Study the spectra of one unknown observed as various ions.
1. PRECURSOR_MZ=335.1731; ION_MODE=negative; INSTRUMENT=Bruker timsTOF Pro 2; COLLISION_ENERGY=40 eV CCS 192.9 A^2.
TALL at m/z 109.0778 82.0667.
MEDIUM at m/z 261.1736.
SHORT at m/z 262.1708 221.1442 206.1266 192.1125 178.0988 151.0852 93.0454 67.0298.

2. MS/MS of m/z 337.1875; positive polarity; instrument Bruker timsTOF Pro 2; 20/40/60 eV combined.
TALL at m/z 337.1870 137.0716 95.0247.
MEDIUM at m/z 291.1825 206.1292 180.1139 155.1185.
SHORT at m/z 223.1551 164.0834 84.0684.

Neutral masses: 336.1804 from 335.1731 as [M-H]-, 336.1802 from 337.1875 as [M+H]+.
- Molecular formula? C16H24N4O4
- Peak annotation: from the [M+H]+ precursor, 291.1825 C15H23N4O2+; 180.1139 C9H14N3O+; 155.1185 C8H15N2O+; 137.0716 C7H9N2O+; 95.0247 C4H3N2O+
- Please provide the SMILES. CC(C)n1ccc(C(=O)N2CCN(C3(C(=O)O)CCOC3)CC2)n1
